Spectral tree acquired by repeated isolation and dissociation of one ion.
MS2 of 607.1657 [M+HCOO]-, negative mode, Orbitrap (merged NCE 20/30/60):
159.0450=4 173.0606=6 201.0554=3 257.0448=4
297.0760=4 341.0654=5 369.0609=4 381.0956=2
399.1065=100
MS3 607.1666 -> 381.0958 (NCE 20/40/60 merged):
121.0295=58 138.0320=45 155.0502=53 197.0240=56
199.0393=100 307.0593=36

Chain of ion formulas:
C28H31O15- -(C7H14O8)-> C21H17O7-
FORMULA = C27H30O13
SMILES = COc1cc(C2c3cc4c(c(OC5OC(CO)C(O)C(O)C5O)c3CC3COC(=O)C32)OCO4)cc(OC)c1O
NAME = alpha-peltatin-beta-D-glucoside
MAIN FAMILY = Berberidaceae
